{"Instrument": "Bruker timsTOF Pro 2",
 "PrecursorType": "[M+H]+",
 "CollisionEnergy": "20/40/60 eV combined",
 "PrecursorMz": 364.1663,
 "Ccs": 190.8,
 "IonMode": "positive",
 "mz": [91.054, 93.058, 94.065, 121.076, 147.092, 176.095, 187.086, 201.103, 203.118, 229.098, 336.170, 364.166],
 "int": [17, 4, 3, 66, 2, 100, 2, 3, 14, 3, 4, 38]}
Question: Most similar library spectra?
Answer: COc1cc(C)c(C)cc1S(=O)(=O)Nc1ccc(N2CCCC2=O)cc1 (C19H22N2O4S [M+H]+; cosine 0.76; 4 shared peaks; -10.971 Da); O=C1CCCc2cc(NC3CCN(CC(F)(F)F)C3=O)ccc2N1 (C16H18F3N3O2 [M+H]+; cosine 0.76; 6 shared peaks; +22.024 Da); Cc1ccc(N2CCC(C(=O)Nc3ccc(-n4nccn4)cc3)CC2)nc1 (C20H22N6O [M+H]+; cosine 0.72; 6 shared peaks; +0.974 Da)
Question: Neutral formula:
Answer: C21H21N3O3
Question: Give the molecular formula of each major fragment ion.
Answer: 336.170 C20H22N3O2+, 229.098 C13H13N2O2+, 203.118 C12H15N2O+, 176.095 C10H12N2O+, 121.076 C7H9N2+, 94.065 C6H8N+, 93.058 C6H7N+, 91.054 C7H7+
Question: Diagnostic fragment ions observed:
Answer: 91.054 = benzyl/tropylium
Question: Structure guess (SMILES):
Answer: O=C1CC(Nc2ccc(N3CCCC3=O)cc2)C(=O)N1Cc1ccccc1
Question: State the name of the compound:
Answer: 1-benzyl-3-{[4-(2-oxopyrrolidin-1-yl)phenyl]amino}pyrrolidine-2,5-dione
